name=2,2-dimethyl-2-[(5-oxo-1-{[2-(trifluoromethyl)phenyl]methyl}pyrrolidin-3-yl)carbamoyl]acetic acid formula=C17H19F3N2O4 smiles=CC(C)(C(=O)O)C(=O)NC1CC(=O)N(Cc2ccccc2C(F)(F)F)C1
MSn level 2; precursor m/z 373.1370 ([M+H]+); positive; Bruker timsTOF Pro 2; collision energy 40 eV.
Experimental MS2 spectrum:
299.137 5 C15H18F3N2O+
265.079 3
242.080 32 C12H11F3NO+
222.073 100
202.067 10
194.078 88
177.084 4
174.071 4
159.042 66 C8H6F3+
157.077 3
136.056 49
87.025 25
Collision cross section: 180.9
